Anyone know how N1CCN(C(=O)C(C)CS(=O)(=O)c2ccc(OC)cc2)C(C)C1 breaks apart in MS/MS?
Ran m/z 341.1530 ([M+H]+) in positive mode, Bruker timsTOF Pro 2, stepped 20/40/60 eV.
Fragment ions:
dominant (> 30 %): 341.154 [C16H25N2O4S+] 155.017 [C7H7O2S+]
intermediate (5–30 %): 241.054 [C11H13O4S+] 127.022 [C6H7OS+] 101.108 [C5H13N2+]
minor (≤ 5 %): 123.045 77.039 [C6H5+]
Ion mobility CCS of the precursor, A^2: 180.4
